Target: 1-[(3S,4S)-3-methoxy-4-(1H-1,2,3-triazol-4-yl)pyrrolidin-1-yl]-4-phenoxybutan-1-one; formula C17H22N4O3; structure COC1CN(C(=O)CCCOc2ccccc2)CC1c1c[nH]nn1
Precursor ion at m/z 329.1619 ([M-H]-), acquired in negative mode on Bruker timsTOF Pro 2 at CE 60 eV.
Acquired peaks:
mz,intensity
93.035,100
135.067,17
108.057,17
167.094,15
107.049,10
133.051,3
91.030,3
CCS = 181.0
